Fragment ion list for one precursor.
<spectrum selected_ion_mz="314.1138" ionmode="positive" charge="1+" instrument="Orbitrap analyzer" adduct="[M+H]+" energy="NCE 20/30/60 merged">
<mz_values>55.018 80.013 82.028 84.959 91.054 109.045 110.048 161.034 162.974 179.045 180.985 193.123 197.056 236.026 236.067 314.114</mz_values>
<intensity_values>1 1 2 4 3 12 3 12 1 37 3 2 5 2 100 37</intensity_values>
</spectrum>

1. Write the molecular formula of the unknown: C16H15N3O4
2. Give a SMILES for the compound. Cn1c(=O)c2c(=O)c(Cc3ccccc3)c(O)[nH]c2n(C)c1=O
